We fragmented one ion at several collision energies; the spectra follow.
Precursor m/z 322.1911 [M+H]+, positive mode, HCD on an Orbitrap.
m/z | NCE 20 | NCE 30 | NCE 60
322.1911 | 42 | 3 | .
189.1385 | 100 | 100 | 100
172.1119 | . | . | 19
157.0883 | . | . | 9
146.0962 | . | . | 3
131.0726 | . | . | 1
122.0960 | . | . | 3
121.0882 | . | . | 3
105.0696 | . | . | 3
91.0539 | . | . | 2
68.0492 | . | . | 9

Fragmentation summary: 189.1385 C12H17N2+; 172.1119 C12H14N+
State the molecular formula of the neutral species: C20H23N3O
Inferred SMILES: c1c(N(C(=O)Nc2ccccc2C)C2=NCCC2)ccc(C)c1C
